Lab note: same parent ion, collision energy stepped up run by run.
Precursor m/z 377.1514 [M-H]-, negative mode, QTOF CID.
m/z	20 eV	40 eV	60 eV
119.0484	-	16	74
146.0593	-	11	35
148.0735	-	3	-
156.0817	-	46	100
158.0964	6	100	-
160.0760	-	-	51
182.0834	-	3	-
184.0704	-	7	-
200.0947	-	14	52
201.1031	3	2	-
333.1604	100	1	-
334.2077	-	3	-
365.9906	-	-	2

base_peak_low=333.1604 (C21H21N2O2-); base_peak_high=156.0817 (C11H10N-)
1. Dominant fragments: 333.1604 C21H21N2O2-; 160.0760 C10H10NO-; 158.0964 C11H12N-; 156.0817 C11H10N-; 146.0593 C9H8NO-; 119.0484 C8H7O-
2. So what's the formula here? C22H22N2O4
3. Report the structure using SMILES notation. c1cc(CC)c2[nH]cc(CC(=O)NC(C(=O)O)c3ccc4c(c3)CCO4)c2c1
